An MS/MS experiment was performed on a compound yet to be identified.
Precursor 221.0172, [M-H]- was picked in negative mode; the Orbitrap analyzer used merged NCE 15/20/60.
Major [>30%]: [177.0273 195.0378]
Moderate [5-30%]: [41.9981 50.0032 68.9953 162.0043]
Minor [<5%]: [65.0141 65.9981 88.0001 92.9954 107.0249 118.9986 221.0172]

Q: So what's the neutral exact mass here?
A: 222.0252
Q: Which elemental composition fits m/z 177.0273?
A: C6H4F3N2O-
Q: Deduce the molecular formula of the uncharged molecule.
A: C7H5F3N2O3
Q: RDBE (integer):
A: 5
Q: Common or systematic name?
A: 2-METHOXY-4-(TRIFLUOROMETHYL)PYRIMIDINE-5-CARBOXYLIC ACID
Q: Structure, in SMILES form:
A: COc1ncc(C(=O)O)c(C(F)(F)F)n1
